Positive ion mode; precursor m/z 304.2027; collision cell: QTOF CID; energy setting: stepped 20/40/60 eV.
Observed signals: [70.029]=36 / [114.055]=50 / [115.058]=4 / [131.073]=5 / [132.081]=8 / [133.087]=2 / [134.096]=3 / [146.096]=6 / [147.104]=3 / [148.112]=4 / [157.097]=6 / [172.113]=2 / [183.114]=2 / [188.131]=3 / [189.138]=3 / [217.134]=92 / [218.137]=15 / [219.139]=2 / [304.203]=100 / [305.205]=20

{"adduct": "[M+H]+", "formula": "C17H25N3O2", "smiles": "N1(C(=O)N2CCOCC2)CCN(c2ccc(C)cc2C)CC1"}
